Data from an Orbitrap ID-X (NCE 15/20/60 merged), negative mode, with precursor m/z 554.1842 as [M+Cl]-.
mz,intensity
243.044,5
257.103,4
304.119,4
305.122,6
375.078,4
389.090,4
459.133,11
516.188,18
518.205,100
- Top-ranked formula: C27H30ClN7O2
- Predicted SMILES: C=CC(=O)Nc1cc(Nc2ncc(Cl)c(-c3c[nH]c4ccccc34)n2)c(OC)cc1N(C)CCN(C)C
- What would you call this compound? Mutant EGFR inhibitor
